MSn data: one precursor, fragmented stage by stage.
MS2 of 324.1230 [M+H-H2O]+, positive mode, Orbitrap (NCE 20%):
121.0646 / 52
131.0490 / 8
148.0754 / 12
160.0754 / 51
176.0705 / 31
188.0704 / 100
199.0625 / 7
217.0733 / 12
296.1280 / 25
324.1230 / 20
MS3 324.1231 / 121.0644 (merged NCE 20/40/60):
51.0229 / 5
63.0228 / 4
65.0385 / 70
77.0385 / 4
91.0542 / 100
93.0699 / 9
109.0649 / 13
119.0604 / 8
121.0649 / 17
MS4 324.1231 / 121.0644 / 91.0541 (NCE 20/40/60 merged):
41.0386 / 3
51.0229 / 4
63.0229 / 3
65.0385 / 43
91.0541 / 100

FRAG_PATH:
C19H18NO4+, minus C11H9NO3 gives C8H9O+, minus CH2O gives C7H7+
1. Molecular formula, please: C19H19NO5
2. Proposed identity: N-[2-(furan-2-yl)-2-(furan-3-yl)-2-hydroxyethyl]-2-(2-methylphenoxy)acetamide
3. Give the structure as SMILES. Cc1ccccc1OCC(=O)NCC(O)(c1ccoc1)c1ccco1
